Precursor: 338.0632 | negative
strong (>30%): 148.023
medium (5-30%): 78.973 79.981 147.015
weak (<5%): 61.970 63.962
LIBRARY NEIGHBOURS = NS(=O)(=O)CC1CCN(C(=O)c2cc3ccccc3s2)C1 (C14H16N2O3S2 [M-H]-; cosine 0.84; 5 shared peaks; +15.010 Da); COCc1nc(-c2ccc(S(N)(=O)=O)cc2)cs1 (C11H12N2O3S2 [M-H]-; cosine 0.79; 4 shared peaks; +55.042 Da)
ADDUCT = [M-H]-
FORMULA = C14H17N3O3S2
FRAGMENTS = 148.023 C8H6NS-; 147.015 C8H5NS-; 79.981 H2NO2S-; 78.973 HNO2S-; 61.970 NOS-
GROUPS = amide, sulfonamide, benzene ring, pyrrolidine
SMILES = c1(C)ccc2snc(C(=O)N3CCC(CS(N)(=O)=O)C3)c2c1
INSTRUMENT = Bruker timsTOF Pro 2
COLLISION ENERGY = 60 eV
CCS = 176.0
